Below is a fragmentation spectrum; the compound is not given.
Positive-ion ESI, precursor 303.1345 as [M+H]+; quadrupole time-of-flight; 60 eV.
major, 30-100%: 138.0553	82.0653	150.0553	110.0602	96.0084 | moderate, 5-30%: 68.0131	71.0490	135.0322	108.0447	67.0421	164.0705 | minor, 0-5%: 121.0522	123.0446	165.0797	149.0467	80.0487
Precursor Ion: C16H19N2O4+
Fragments: 150.0553 C8H8NO2+; 138.0553 C7H8NO2+; 135.0322 C7H5NO2+; 110.0602 C6H8NO+; 108.0447 C6H6NO+; 96.0084 C4H2NO2+; 82.0653 C5H8N+; 68.0131 C3H2NO+
Formula: C16H18N2O4
Groups: amide; methoxy; benzene ring
Smiles: COc1ccc2c(c1)N(C(=O)c1ncoc1C(C)C)CCO2
Name: 6-methoxy-4-[5-(propan-2-yl)-1,3-oxazole-4-carbonyl]-3,4-dihydro-2H-1,4-benzoxazine
